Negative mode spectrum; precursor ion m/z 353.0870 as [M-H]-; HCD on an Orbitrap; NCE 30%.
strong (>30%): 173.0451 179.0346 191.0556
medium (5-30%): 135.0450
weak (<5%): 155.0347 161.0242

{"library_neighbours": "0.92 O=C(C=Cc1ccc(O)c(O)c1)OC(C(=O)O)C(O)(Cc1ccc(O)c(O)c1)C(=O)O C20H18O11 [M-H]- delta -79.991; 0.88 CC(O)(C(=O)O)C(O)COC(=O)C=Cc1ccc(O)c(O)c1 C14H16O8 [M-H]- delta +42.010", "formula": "C16H18O9", "neutral_losses": "C9H6O3 (a caffeoyl unit) to 191.0556", "class": "Alcohols and polyols", "np_class": "Shikimates and Phenylpropanoids; Phenylpropanoids (C6-C3)", "smiles": "O=C(C=Cc1ccc(O)c(O)c1)OC1CC(O)(C(=O)O)CC(O)C1O"}
